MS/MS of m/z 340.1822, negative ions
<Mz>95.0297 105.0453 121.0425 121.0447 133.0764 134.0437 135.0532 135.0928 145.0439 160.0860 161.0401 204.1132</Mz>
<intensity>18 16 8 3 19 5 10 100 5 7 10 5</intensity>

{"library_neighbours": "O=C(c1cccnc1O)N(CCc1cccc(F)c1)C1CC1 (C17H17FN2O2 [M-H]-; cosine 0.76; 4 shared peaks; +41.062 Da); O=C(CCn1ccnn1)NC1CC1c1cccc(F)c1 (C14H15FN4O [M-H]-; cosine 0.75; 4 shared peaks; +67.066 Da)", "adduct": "[M-H]-", "neutral_mass": "341.1903", "candidate_formulas": "C13H32N3O3PS (-2.1 ppm), C20H24FN3O (-2.5 ppm), C22H28ClN (-4.5 ppm), C17H28ClN3O2 (+7.2 ppm), C12H23N9O3 (-8.5 ppm); 32 CHNOPSFCl formulas within 10 ppm", "formula": "C20H24FN3O", "precursor_ion": "C20H23FN3O-", "groups": "amide; benzene ring; pyrrolidine; pyrazole; aryl fluoride", "name": "3-[4-(4-fluorophenyl)-2-methylpyrrolidine-1-carbonyl]-5-methyl-4,5,6,7-tetrahydro-2H-indazole", "smiles": "CC1CCc2n[nH]c(C(=O)N3CC(c4ccc(F)cc4)CC3C)c2C1", "instrument": "Bruker timsTOF Pro 2", "collision_energy": "60 eV", "ccs": "192.2"}
